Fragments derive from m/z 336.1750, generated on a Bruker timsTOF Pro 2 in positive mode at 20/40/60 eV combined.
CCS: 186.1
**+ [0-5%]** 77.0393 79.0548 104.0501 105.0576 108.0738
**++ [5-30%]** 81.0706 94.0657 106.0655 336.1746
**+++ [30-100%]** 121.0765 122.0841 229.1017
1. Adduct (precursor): [M+H]+
2. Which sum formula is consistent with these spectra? C17H25N3O2S
3. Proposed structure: CCCS(=O)(=O)Nc1cccc(NC2CCCC(C#N)C2)c1C
